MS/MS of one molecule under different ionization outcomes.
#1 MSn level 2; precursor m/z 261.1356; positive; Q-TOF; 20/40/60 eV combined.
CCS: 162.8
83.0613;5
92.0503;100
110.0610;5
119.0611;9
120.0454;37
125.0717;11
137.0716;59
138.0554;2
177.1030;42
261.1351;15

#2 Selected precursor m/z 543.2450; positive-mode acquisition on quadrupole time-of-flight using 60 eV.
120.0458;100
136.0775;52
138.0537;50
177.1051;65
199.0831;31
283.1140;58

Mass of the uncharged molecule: 260.1283 from 261.1356 as [M+H]+; 260.1279 from 543.2450 as [2M+Na]+.
Question: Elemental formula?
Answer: C13H16N4O2
Question: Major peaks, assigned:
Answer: from the [2M+Na]+ precursor, 120.0458 C7H6NO+
Question: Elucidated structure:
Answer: n1c(C(C)(C)NC(=O)c2cccc(C)n2)noc1C
